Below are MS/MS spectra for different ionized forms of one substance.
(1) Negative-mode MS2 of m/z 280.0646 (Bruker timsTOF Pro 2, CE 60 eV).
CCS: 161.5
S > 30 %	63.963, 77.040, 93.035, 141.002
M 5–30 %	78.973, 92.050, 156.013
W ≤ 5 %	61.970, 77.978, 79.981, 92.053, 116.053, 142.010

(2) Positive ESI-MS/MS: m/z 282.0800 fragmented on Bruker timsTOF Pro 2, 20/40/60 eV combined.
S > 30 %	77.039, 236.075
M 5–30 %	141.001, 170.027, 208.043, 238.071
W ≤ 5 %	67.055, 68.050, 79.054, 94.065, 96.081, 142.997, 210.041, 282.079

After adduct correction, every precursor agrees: 281.0719 from 280.0646 as [M-H]-; 281.0727 from 282.0800 as [M+H]+.
FORMULA: C13H15NO4S
FRAGMENTS: from the [M+H]+ precursor, 236.075 C12H14NO2S+; 208.043 C10H10NO2S+; 170.027 C7H8NO2S+; 141.001 C6H5O2S+; 77.039 C6H5+
SMILES: O=S(=O)(c1ccccc1)N1C2CCC(C2)C1C(=O)O
